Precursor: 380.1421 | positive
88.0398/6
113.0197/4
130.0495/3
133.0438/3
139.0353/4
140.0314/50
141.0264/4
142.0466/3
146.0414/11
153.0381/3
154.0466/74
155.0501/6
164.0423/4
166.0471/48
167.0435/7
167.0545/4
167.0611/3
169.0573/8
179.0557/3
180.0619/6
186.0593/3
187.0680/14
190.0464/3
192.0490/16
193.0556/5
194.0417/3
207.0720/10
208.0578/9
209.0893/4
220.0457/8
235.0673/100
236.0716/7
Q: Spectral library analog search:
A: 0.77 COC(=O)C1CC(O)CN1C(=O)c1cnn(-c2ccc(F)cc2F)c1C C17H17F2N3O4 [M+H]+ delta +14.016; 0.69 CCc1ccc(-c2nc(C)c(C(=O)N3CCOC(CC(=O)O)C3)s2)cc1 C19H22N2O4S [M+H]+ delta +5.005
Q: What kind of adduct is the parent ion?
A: [M+H]+
Q: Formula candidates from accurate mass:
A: C18H19F2N3O4 (+1.2 ppm), C15H23ClF5NO2 (+2.8 ppm), C13H22FN5O5S (+5.9 ppm); 111 CHNOPSFCl formulas within 10 ppm
Q: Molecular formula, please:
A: C18H19F2N3O4
Q: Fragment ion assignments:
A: 235.0673 C12H9F2N2O+, 220.0457 C11H6F2N2O+, 209.0893 C11H11F2N2+, 207.0720 C11H9F2N2+, 190.0464 C11H6F2N+, 113.0197 C6H3F2+, 88.0398 C3H6NO2+
Q: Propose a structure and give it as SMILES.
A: Cc1nn(-c2ccc(F)cc2F)c(C)c1C(=O)N1CCOC(CC(=O)O)C1
Q: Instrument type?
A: Bruker timsTOF Pro 2
Q: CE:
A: 60 eV
Q: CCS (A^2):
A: 186.2
